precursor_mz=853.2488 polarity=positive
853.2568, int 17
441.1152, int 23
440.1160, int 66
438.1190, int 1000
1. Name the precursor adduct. [2M+Na]+
2. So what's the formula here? C17H20F3N5O2S
3. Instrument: Bruker timsTOF Pro 2
4. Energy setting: 20 eV
5. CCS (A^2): 278.1
